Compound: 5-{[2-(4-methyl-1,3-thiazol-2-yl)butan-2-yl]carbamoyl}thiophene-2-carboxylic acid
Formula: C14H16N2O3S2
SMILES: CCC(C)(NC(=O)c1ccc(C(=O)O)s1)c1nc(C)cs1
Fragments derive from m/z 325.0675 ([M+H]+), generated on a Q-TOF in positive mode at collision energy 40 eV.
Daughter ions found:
strong (>30%): 154.0689 [C8H12NS+]
medium (5-30%): 112.0220 [C5H6NS+] 139.0456 [C7H9NS+]
weak (<5%): 126.0376 [C6H8NS+]
